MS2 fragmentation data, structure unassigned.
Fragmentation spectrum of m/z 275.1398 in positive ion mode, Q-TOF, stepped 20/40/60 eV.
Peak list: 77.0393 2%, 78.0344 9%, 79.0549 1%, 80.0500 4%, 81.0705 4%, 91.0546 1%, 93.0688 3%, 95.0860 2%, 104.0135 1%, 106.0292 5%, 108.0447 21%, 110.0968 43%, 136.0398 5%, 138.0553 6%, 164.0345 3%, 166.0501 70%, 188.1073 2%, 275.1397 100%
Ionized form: [M+H]+. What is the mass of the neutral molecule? 274.1317. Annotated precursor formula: C15H19N2O3+. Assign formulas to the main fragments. 166.0501 C8H8NO3+; 138.0553 C7H8NO2+; 110.0968 C7H12N+; 108.0447 C6H6NO+; 78.0344 C5H4N+. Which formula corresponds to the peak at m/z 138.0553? C7H8NO2+. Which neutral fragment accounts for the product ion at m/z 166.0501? C7H11N. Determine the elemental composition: C15H18N2O3. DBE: 8. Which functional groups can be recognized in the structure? ester, amide, methoxy, pyridine, pyrrolidine. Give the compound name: methyl 5-[(3aR,6aS)-octahydrocyclopenta[c]pyrrole-2-carbonyl]pyridine-3-carboxylate. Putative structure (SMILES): COC(=O)c1cncc(C(=O)N2CC3CCCC3C2)c1.
